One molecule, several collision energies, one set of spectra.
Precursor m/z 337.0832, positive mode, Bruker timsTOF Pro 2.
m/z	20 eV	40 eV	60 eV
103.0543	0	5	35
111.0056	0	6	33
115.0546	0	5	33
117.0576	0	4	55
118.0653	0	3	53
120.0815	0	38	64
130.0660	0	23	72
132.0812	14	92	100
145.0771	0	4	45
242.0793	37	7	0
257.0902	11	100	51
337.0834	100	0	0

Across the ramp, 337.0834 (C13H16F3N2O3S+) is the base peak at the low end and 132.0812 (C9H10N+) at the high end.
{"adduct": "[M+H]+", "fragments": "257.0902 C12H12F3N2O+; 242.0793 C12H11F3NO+; 132.0812 C9H10N+; 118.0653 C8H8N+; 117.0576 C8H7N+; 115.0546 C9H7+; 111.0056 C3H2F3O+; 103.0543 C8H7+", "formula": "C13H15F3N2O3S", "smiles": "CS(=O)(=O)N1CCc2c(cccc2NC(=O)CC(F)(F)F)C1"}
